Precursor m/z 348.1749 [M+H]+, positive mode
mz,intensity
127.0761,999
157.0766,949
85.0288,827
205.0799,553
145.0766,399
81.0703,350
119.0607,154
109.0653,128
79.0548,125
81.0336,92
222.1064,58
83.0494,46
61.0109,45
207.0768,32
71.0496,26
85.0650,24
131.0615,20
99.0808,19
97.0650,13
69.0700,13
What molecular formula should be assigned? C18H25N3O2S
Give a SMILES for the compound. CSCCC(NC(=O)CCC1CCCO1)c1nc2ccccc2[nH]1
Instrument: Bruker timsTOF Pro 2
Energy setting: 40 eV
Collision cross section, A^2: 182.5
